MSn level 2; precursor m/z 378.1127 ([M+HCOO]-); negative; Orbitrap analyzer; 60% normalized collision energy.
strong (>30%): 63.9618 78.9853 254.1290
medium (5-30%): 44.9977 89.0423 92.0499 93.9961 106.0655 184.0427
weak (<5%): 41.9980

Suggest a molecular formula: C16H19N3O3S. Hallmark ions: 41.9980 = cyanate. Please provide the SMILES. Cc1ccc(N(CC(=O)NCc2ccncc2)S(C)(=O)=O)cc1.
